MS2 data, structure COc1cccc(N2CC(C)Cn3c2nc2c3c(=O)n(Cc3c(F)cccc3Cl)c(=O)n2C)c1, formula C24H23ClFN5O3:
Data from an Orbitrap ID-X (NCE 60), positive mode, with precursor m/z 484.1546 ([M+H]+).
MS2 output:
MINOR, up to 5%: [70.0650 [C4H8N+] 326.1241 [C16H16N5O3+] 341.1478]
INTERMEDIATE, 5 to 30%: [121.0647 [C8H9O+] 127.0323 143.0058 [C7H5ClF+] 161.0709 203.1178 215.1178 229.1082 256.1314 284.1266 299.1500]
DOMINANT, over 30%: [170.0382 271.1550]
